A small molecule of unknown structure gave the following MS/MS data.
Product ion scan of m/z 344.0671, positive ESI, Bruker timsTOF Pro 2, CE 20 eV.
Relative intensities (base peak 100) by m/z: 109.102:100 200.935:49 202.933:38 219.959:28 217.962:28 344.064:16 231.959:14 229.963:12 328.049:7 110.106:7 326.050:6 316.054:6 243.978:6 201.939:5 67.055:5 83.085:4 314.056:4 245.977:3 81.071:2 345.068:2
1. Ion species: [M+H]+
2. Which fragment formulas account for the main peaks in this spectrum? 243.978 C9H8BrFNO+; 229.963 C8H6BrFNO+; 217.962 C7H6BrFNO+; 200.935 C7H3BrFO+; 109.102 C8H13+
3. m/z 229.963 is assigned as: C8H6BrFNO+
4. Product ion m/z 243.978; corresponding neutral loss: C6H12O
5. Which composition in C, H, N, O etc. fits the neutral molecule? C15H19BrFNO2
6. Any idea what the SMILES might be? C1CC(CCNC(=O)c2cc(F)ccc2Br)CC(C)O1
